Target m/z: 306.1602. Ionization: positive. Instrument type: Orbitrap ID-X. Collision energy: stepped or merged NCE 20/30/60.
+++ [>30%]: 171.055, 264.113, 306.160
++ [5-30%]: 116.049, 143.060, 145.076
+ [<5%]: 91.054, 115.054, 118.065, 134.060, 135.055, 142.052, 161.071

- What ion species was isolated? [M+H]+
- Which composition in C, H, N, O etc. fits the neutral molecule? C19H19N3O
- Which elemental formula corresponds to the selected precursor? C19H20N3O+
- Product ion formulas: 264.113 C16H14N3O+; 171.055 C10H7N2O+; 145.076 C9H9N2+; 143.060 C9H7N2+; 116.049 C8H6N+
- What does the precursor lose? C3H6 (propene) to 264.113
- What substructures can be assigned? amide, benzene ring, pyrazole
- Proposed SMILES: CC(C)c1cccc(NC(=O)c2ccc(-n3cccn3)cc2)c1
